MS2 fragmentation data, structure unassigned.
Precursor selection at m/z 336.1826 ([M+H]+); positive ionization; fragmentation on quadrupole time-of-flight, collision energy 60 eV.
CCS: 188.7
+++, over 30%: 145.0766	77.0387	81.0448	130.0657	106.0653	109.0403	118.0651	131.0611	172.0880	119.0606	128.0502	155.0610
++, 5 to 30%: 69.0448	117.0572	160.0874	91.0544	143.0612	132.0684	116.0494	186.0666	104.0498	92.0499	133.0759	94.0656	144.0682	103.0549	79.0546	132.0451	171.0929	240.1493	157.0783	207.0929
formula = C19H21N5O
smiles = O=C(Cn1ccnc1)Nc1cc(C2CCCC2)nn1-c1ccccc1
